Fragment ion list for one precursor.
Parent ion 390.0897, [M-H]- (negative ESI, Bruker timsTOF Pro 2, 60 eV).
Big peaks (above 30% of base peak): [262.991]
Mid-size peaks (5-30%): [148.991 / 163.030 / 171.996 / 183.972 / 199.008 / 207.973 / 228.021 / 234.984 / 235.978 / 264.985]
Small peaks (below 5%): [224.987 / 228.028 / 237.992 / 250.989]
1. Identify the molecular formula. C18H19Cl2N5O
2. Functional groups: aniline nitrogen, benzene ring, aryl chloride
3. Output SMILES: CC1CC(CNc2ccc3nnc(-c4cc(Cl)cc(Cl)c4)n3n2)CCO1
